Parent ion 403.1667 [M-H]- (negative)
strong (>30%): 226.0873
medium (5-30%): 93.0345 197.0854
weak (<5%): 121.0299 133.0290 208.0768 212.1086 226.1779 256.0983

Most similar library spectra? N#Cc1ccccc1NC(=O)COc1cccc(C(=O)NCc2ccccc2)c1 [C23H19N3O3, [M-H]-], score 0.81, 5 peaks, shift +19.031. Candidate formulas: C24H24N2O4 (+0.9 ppm), C15H30ClFN2O7 (+3.5 ppm), C15H32O10S (+5.8 ppm), C22H23F3N2O2 (+7.0 ppm), C19H22F2N6O2 (-8.1 ppm); 130 CHNOPSFCl formulas within 10 ppm. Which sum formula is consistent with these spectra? C24H24N2O4. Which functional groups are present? amide; methoxy; benzene ring. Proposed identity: N-benzyl-2-{[(2-methoxy-5-methylphenyl)carbamoyl]methoxy}benzamide. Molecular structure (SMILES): COc1ccc(C)cc1NC(=O)COc1ccccc1C(=O)NCc1ccccc1. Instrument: Bruker timsTOF Pro 2. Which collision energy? 40 eV. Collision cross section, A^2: 197.5.
